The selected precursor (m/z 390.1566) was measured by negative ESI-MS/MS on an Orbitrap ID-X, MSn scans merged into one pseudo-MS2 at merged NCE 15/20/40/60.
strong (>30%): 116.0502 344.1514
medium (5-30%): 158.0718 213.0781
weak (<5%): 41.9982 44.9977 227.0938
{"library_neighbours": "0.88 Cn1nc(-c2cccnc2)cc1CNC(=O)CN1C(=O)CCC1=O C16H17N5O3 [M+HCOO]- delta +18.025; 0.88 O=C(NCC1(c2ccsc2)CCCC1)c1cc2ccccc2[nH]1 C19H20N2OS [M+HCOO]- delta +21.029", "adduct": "[M+HCOO]-", "neutral_mass": "345.1590", "formula": "C20H19N5O", "fragments": "344.1514 C20H18N5O-, 213.0781 C11H9N4O-, 158.0718 C9H8N3-, 116.0502 C8H6N-, 41.9982 CNO-", "smiles": "Cn1nccc1-c1ccc(CNC(=O)Cn2ccc3ccccc32)cn1"}
